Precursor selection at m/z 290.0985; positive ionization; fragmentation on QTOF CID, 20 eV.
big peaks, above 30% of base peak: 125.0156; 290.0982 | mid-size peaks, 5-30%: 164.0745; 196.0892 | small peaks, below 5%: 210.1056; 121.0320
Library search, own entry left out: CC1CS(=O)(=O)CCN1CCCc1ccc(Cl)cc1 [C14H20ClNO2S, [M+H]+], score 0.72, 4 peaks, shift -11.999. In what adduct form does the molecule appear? [M+H]+. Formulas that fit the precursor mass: C7H15F3N5O2P (-1.1 ppm), C13H20ClNO2S (+3.1 ppm), C8H20NO8P (-4.9 ppm), C16H16FNOS (-8.4 ppm); 42 CHNOPSFCl formulas within 10 ppm. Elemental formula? C13H20ClNO2S. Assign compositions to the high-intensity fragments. 196.0892 C11H15ClN+; 164.0745 C6H14NO2S+; 125.0156 C7H6Cl+. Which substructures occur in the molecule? sulfone; tertiary amine; benzene ring; aryl chloride. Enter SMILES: CCN(Cc1ccccc1Cl)C(C)CS(C)(=O)=O.
